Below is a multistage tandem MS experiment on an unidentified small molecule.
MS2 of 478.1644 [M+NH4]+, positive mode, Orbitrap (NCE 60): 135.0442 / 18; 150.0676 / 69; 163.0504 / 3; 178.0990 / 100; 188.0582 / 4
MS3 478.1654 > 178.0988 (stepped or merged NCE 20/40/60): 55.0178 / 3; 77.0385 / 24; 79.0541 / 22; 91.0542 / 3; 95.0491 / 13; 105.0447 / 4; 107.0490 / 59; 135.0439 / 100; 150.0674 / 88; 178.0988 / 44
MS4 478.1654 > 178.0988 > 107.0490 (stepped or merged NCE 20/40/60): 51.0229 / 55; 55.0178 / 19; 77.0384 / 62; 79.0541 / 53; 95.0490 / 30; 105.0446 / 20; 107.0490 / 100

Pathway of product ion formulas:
C22H28N3O7S+ -(C11H14N3O5S)-> C11H14O2+ -(C4H7O)-> C7H7O+
Formula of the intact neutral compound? C22H24N2O7S. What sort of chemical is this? Isoindolines. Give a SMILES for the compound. O=C1c2c(NC(C)=O)cccc2C(=O)N1C(CS(C)(=O)=O)c1ccc(OC)c(OCC)c1. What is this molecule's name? Apremilast.
